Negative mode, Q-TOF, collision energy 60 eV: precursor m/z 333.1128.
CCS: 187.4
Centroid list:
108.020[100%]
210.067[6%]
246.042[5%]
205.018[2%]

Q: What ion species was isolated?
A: [M-H]-
Q: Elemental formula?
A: C16H19ClN4O2
Q: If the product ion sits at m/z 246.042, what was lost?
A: C4H9NO
Q: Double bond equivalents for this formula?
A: 9
Q: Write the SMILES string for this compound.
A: CC(C)c1ccc(C(=O)Nc2ccn(CCC(N)=O)n2)cc1Cl
Q: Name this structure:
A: N-[1-(2-carbamoylethyl)-1H-pyrazol-3-yl]-3-chloro-4-(propan-2-yl)benzamide
